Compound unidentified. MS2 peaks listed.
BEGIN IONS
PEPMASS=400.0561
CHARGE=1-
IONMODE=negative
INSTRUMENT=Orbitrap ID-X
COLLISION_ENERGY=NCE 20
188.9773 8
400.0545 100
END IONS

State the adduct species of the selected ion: [M-H]-. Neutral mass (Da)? 401.0635. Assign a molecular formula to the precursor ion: C16H19ClN3O3S2-. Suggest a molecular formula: C16H20ClN3O3S2. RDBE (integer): 8. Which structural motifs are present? amide, sulfonamide, benzene ring, thiazole, aryl chloride. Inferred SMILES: CCN(CC)C(=O)Cc1csc(NS(=O)(=O)c2cccc(Cl)c2C)n1.
